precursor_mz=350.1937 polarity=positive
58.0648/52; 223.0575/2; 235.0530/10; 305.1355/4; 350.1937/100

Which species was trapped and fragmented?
[M+H-H2O]+
Neutral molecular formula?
C23H29NOS
Note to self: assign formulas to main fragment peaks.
305.1355 C21H21S+; 58.0648 C3H8N+
Structural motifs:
alcohol, tertiary amine, thioether, benzene ring
Any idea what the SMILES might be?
c12ccccc1C(O)(C1CCCCC1CN(C)C)c1ccccc1CS2
Which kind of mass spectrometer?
Orbitrap ID-X
CE:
NCE 20%
